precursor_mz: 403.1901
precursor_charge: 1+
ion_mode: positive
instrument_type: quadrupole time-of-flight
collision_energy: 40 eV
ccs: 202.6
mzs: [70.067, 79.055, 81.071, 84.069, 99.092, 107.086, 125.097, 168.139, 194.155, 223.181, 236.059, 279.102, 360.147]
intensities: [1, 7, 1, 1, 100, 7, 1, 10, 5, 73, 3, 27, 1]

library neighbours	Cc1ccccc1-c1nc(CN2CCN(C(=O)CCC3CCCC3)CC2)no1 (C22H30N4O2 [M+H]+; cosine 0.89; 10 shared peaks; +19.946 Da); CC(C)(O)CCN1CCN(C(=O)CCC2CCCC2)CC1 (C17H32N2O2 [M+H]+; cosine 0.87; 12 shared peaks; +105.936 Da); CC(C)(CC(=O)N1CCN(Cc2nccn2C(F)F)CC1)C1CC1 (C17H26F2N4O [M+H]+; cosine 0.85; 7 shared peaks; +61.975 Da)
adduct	[M+H]+
candidate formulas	C21H27ClN4O2 (+1.4 ppm), C21H35ClOS2 (+2.6 ppm), C15H34N2O6S2 (-7.5 ppm), C17H23ClN10 (+8.1 ppm), C12H26F3N8O2P (-10.0 ppm); 113 CHNOPSFCl formulas within 10 ppm
formula	C21H27ClN4O2
fragments	279.102 C13H16ClN4O+; 223.181 C13H23N2O+; 168.139 C10H18NO+; 99.092 C5H11N2+; 79.055 C6H7+
groups	amide; tertiary amine; benzene ring; piperazine; pyrimidine; aryl chloride
smiles	C(c1nc2ccc(Cl)cc2c(=O)[nH]1)N1CCN(C(=O)CCC2CCCC2)CC1
name	6-chloro-2-{[4-(3-cyclopentylpropanoyl)piperazin-1-yl]methyl}-3,4-dihydroquinazolin-4-one
